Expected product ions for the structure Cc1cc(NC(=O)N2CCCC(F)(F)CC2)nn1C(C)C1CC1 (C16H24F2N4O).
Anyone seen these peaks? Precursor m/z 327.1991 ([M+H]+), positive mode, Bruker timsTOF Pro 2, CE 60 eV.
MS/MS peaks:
m/e,Int.,Annotation
142.067,3,C7H9FNO+
136.094,4,C6H12F2N+
136.051,4,C6H6N3O+
135.067,3,C6H7N4+
124.051,100,C5H6N3O+
116.087,24,C6H11FN+
99.061,9,C6H8F+
96.081,11,C6H10N+
96.056,18,C4H6N3+
87.061,52,C5H8F+
81.045,2,C4H5N2+
79.055,12,C6H7+
77.039,5,
69.070,9,C5H9+
67.055,4,C5H7+
